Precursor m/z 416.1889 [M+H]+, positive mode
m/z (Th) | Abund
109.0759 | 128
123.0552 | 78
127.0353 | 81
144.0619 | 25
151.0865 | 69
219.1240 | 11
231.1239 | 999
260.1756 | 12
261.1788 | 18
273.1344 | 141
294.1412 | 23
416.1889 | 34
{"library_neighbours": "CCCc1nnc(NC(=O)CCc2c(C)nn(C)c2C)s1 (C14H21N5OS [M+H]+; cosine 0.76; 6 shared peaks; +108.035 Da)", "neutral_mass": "415.1820", "formula": "C21H23F2N5O2", "smiles": "Cc1nn(-c2nc(=O)c(C)c(C)[nH]2)c(C)c1CCC(=O)NCc1c(F)cccc1F", "instrument": "Orbitrap ID-X", "collision_energy": "45% (normalized)"}
